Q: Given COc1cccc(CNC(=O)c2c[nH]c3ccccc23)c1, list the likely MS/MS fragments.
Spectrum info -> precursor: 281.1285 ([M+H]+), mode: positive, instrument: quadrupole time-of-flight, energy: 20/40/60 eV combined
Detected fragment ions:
+++ (> 30 %): 91.055 [C7H7+], 121.066 [C8H9O+], 144.045 [C9H6NO+], 281.129 [C17H17N2O2+]. ++ (5–30 %): 77.039 [C6H5+], 78.046 [C6H6+], 116.050 [C8H6N+], 118.066 [C8H8N+]. + (≤ 5 %): 65.039 [C5H5+], 89.039 [C7H5+], 106.042 [C7H6O+], 130.066 [C9H8N+], 238.123.
CCS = 167.8
